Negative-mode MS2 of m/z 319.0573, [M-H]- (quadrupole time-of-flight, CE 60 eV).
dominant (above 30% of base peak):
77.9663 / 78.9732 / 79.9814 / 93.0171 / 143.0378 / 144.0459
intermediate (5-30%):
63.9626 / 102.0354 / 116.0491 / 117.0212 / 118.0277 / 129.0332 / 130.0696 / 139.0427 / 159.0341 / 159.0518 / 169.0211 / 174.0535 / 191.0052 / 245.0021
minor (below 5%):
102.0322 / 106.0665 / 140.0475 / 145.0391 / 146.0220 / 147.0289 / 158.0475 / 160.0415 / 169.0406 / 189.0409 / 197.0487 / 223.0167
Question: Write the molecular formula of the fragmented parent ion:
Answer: C12H13F2N2O4S-
Question: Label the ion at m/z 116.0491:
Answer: C8H6N-
Question: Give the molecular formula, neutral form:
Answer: C12H14F2N2O4S
Question: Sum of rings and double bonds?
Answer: 6
Question: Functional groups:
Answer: amide, alcohol, sulfonamide, benzene ring
Question: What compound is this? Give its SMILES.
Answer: Cc1c(C(=O)N2CC(O)(C(F)F)C2)cccc1S(N)(=O)=O
